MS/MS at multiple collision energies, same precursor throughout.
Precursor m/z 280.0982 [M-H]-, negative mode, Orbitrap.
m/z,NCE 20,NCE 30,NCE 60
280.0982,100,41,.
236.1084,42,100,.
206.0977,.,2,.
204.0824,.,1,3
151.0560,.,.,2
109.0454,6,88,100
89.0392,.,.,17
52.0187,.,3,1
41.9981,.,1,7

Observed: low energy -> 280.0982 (C14H15FNO4-) base peak; high energy -> 109.0454 (C7H6F-) base peak.
- Key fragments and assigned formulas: 236.1084 C13H15FNO2-; 109.0454 C7H6F-; 89.0392 C7H5-
- Write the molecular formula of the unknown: C14H16FNO4
- Identify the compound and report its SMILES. Cc1cc(F)ccc1C(=O)NC1(C(=O)O)CCOCC1
